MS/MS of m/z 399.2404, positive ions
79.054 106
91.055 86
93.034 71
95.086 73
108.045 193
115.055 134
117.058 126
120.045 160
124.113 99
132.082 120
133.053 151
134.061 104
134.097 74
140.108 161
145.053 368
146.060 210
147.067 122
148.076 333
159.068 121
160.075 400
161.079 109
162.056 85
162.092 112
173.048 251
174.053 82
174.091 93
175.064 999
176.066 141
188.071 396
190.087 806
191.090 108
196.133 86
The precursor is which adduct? [M+H]+
What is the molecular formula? C22H30N4O3
Which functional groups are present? amide, alcohol, benzene ring, piperidine
Structure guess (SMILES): CCc1c(C(=O)N2CC3CCCC(C2)C3O)nnn1-c1ccc(OC(C)C)cc1
Which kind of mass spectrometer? Bruker timsTOF Pro 2
Energy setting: 60 eV
CCS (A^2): 207.3
